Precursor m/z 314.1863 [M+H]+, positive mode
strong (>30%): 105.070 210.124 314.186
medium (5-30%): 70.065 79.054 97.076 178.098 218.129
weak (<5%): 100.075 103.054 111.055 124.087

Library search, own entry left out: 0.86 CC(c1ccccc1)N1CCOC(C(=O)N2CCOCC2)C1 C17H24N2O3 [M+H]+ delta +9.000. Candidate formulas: C18H23N3O2 (0.0 ppm), C10H25ClFN7O (-0.9 ppm), C13H26F3N3S (-3.0 ppm), C13H23F4N3O (+4.1 ppm), C11H20FN9O (+4.9 ppm); 13 CHNOPSFCl formulas within 5 ppm. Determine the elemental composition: C18H23N3O2. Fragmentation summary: 210.124 C10H16N3O2+, 178.098 C9H12N3O+, 105.070 C8H9+. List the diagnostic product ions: 70.065 = pyrrolinium (proline/pyrrolidine immonium). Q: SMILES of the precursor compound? n1c(COC)cc(=O)n(Cc2ccccc2C)c1N1CCCC1. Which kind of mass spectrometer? Orbitrap ID-X. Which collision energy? stepped or merged NCE 20/30/60.
